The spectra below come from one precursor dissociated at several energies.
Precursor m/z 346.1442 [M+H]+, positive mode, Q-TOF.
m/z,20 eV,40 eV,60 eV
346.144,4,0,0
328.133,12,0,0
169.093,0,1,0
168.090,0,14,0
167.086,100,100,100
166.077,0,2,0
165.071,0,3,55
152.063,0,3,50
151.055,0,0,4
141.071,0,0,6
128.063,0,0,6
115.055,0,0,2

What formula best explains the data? C22H19NO3. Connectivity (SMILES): O=C(OCc1ccc(-c2ccccc2)cc1)c1cc2c([nH]c1=O)CCC2.
